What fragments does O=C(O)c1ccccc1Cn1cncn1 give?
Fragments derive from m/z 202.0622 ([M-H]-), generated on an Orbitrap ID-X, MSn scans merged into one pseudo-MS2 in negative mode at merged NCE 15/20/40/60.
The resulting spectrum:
mz = np.array([40.006, 68.025, 131.061, 158.072, 202.062])
intensity = np.array([11, 100, 23, 3, 11])
ann = ["", "C2H2N3-", "", "C9H8N3-", "C10H8N3O2-"]
